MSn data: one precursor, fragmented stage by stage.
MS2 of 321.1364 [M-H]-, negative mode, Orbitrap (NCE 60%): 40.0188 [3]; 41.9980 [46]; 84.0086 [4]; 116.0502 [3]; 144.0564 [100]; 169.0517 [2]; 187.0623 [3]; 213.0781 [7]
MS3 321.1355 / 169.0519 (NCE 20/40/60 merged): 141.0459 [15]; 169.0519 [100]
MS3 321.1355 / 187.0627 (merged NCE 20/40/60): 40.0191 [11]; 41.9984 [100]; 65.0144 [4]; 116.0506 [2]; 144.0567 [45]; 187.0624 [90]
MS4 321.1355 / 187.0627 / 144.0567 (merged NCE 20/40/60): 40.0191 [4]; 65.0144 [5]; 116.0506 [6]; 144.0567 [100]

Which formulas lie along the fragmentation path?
C18H17N4O2-, minus C9H12O2 gives C9H5N4-
C18H17N4O2-, minus C9H10O gives C9H7N4O-, minus CHNO gives C8H6N3-
1. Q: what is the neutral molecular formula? C18H18N4O2
2. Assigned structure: O=C(NC(CO)Cc1ccccc1)c1cc(-c2ccccn2)n[nH]1
